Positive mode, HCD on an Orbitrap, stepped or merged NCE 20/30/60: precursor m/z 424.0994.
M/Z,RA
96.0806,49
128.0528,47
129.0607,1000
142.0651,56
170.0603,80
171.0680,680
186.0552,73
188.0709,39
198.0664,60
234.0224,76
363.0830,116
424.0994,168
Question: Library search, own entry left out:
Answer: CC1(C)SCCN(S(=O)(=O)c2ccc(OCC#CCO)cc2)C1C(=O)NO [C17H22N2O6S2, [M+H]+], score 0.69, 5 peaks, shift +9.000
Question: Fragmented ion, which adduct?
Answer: [M+H]+
Question: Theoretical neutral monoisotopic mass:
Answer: 423.0923
Question: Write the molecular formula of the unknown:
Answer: C18H21N3O5S2
Question: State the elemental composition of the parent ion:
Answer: C18H22N3O5S2+
Question: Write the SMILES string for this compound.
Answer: CC1(C)SCCN(S(=O)(=O)c2ccc(Oc3ccncc3)cc2)C1C(=O)NO
Question: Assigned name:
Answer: Prinomastat
